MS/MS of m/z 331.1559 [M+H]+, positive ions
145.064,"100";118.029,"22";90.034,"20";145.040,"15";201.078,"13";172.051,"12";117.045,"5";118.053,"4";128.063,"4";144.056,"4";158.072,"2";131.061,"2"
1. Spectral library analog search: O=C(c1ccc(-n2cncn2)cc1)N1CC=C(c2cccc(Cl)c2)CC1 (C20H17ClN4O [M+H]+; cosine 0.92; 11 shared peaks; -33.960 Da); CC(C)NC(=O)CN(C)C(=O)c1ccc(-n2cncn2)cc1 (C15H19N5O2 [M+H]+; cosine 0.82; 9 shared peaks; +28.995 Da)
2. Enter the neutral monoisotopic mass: 330.1481
3. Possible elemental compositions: C20H18N4O (+1.7 ppm), C13H28Cl2N2O3 (+2.8 ppm), C18H23N2O2P (-3.3 ppm), C12H22F4N4S (-4.6 ppm), C14H23ClN4O3 (+8.3 ppm); 50 CHNOPSFCl formulas within 10 ppm
4. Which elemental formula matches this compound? C20H18N4O
5. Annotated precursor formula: C20H19N4O+
6. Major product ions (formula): 201.078 C10H9N4O+; 172.051 C9H6N3O+; 145.064 C10H9O+; 118.029 C7H4NO+; 90.034 C6H4N+
7. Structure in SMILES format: O=C(c1ccc(-n2cncn2)cc1)N1CC=C(c2ccccc2)CC1
8. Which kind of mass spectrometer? Bruker timsTOF Pro 2
9. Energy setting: 60 eV
10. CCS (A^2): 199.1
